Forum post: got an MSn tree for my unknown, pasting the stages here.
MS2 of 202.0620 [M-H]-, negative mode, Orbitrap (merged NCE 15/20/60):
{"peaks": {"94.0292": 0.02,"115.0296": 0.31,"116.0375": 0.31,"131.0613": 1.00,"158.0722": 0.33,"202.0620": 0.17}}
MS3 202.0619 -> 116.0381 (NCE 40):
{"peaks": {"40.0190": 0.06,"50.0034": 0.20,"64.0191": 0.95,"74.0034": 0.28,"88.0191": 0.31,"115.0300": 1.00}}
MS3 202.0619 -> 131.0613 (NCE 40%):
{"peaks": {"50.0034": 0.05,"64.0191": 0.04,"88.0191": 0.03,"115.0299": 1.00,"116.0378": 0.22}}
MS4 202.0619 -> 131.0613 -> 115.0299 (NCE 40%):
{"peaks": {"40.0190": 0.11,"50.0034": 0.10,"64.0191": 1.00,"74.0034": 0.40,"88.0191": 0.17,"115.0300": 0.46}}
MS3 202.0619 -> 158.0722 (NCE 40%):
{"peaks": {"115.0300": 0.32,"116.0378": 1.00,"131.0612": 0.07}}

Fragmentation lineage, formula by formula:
C10H8N3O2- -(CO2)-> C9H8N3-
1. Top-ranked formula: C10H9N3O2
2. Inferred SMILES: Cn1cc(-c2ncccc2C(=O)O)cn1
